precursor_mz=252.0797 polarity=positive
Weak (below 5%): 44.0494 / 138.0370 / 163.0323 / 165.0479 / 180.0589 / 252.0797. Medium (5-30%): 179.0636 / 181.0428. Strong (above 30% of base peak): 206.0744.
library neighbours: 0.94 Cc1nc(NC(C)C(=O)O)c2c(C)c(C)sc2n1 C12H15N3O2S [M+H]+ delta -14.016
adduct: [M+H]+
candidate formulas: C11H13N3O2S (-1.7 ppm), C6H14ClN7S (+1.7 ppm), C8H11F2N3O4 (+2.6 ppm), C9H7F2N7 (-2.7 ppm), C6H13F4N3OS (+3.5 ppm); 11 CHNOPSFCl formulas within 5 ppm
formula: C11H13N3O2S
smiles: Cc1sc2ncnc(NC(C)C(=O)O)c2c1C
name: 2-(5,6-Dimethyl-thieno[2,3-d]pyrimidin-4-ylamino)-propionic acid
instrument: Orbitrap ID-X
collision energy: NCE 45
